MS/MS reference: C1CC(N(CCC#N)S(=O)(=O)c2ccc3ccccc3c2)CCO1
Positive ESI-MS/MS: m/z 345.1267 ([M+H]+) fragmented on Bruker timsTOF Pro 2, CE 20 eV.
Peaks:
peaks = [
    (85.065,236,"C5H9O+"),
    (127.054,163,"C10H7+"),
    (155.061,111),
    (191.017,1000,"C10H7O2S+"),
    (194.098,112),
    (220.043,435,"C11H10NO2S+"),
    (261.066,166)
]
Ion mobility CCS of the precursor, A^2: 187.0
